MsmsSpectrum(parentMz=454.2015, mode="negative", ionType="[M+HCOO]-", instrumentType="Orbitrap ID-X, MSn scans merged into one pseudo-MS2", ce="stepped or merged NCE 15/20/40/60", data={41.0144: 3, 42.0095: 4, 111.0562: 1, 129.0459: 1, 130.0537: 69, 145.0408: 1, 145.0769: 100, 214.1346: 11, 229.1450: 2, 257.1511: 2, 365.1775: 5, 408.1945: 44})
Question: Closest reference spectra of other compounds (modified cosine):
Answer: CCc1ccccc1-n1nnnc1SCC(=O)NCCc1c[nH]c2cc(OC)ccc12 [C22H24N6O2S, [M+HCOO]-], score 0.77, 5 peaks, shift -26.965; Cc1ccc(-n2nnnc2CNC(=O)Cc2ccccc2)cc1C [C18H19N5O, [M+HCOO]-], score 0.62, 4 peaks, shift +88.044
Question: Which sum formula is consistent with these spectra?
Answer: C21H24FN7O
Question: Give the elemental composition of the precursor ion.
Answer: C22H25FN7O3-
Question: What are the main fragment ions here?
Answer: 408.1945 C21H23FN7O-, 145.0769 C9H9N2-, 41.0144 CHN2-
Question: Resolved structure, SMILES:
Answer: C1CN(C(=O)Nc2ccc(C)c(F)c2)CCN1c1nnnn1-c1cccc(CC)c1
Question: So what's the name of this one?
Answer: 4-[1-(3-ETHYLPHENYL)-1H-1,2,3,4-TETRAZOL-5-YL]-N-(3-FLUORO-4-METHYLPHENYL)PIPERAZINE-1-CARBOXAMIDE
